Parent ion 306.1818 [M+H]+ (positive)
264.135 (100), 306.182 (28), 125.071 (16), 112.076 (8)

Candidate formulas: C16H23N3O3 (+1.9 ppm), C11H24ClN7O (+4.7 ppm), C10H24N7O2P (+5.3 ppm), C11H23F4N3O2 (+6.2 ppm); 16 CHNOPSFCl formulas within 10 ppm
What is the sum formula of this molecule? C16H23N3O3
Q: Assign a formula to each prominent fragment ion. 264.135 C13H18N3O3+, 125.071 C6H9N2O+, 112.076 C6H10NO+
Proposed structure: c1cnc(OCCC)cc1CNC(=O)C1CC(C)CC(=O)N1
Instrument: Bruker timsTOF Pro 2
Which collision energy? 20 eV
Collision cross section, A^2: 177.2
